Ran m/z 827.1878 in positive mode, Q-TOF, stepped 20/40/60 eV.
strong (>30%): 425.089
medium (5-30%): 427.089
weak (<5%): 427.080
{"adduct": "[2M+Na]+", "formula": "C18H18N4O5S", "fragments": "425.089 C18H18N4NaO5S+", "rdbe": "12"}
